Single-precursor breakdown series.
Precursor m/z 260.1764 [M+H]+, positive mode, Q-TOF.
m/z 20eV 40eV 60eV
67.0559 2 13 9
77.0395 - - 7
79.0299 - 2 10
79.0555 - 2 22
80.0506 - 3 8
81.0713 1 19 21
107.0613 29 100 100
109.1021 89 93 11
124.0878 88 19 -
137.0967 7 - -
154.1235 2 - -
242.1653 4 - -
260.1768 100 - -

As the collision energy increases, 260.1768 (C15H22N3O+) gives way to 107.0613 (C6H7N2+) as the dominant ion.
- Deduce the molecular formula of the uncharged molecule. C15H21N3O
- Structure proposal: C1CC(C(=O)NC(C)c2cnccn2)CCC12CC2
